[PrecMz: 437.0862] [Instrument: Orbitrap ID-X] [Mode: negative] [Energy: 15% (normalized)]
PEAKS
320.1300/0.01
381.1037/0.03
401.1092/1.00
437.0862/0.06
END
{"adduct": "[M+Cl]-", "formula": "C19H19FN4O3S", "groups": "amide, sulfonamide, benzene ring, pyrazole, aryl fluoride", "smiles": "CNS(=O)(=O)c1cccc(C(C)NC(=O)c2cn[nH]c2-c2ccccc2F)c1"}
